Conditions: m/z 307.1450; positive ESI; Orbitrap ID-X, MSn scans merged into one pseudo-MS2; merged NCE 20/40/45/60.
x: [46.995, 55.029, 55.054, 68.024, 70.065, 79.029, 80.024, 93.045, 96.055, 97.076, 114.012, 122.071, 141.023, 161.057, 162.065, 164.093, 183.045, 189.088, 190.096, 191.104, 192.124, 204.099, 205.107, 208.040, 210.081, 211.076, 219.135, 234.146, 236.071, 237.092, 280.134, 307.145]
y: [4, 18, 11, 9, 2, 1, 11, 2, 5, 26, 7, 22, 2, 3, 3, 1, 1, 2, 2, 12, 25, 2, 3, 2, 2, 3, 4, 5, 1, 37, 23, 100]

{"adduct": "[M+H]+", "candidate_formulas": "C12H18N8S (+0.7 ppm), C11H20ClFN6O (+2.0 ppm), C11H22F4N2OS (-3.8 ppm), C9H16F2N8O2 (+4.2 ppm); 19 CHNOPSFCl formulas within 5 ppm", "formula": "C12H18N8S", "rdbe": "8", "name": "N-ETHYL-4-[3-(METHYLSULFANYL)-1H-1,2,4-TRIAZOL-1-YL]-6-(PYRROLIDIN-1-YL)-1,3,5-TRIAZIN-2-AMINE", "smiles": "CCNc1nc(N2CCCC2)nc(-n2cnc(SC)n2)n1"}
